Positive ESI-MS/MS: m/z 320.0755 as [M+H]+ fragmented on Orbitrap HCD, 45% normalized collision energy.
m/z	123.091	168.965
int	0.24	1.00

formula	C15H18BrN3
smiles	Cc1nccn1CC1CN(Cc2ccccc2Br)C1
name	1-({1-[(2-bromophenyl)methyl]azetidin-3-yl}methyl)-2-methyl-1H-imidazole
